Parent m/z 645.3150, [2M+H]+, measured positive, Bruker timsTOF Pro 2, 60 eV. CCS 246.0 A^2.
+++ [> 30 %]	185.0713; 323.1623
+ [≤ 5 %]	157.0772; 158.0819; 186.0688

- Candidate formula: C17H18N6O
- Molecular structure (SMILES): C1c2nnc(C)n2CCN1C(=O)c1ccc(-n2ccc(C)n2)cc1
